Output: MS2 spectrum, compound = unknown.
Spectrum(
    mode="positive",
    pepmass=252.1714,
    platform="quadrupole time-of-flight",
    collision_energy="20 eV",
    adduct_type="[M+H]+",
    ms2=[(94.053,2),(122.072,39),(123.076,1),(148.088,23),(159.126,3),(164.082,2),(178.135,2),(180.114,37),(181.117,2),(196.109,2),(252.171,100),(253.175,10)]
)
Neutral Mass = 251.1634
Formula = C13H21N3O2
Rdbe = 5
Groups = methoxy; tertiary amine; morpholine; pyrimidine
Smiles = C1N(Cc2ncccn2)CC(COC)OC1(C)C
